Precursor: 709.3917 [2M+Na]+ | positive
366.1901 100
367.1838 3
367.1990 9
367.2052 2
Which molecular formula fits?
C18H25N5O2
Instrument:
Bruker timsTOF Pro 2
Collision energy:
40 eV
CCS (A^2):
255.5
